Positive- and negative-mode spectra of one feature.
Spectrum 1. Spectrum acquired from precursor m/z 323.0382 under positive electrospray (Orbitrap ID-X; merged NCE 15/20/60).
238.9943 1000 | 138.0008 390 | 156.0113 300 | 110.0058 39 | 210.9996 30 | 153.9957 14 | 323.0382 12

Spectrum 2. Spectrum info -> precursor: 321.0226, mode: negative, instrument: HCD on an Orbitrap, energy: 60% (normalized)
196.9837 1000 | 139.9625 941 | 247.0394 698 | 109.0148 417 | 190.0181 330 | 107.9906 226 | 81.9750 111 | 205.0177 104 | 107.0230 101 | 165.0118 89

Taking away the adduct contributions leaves 322.0309 from 323.0382 as [M+H]+, 322.0299 from 321.0226 as [M-H]-.
1. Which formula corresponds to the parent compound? C11H10N6O2S2
2. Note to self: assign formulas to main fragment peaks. from the [M+H]+ precursor, 238.9943 C9H7N2O2S2+
3. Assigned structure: Cn1c(SCC(=O)Nc2ncn[nH]2)nc2ccsc2c1=O
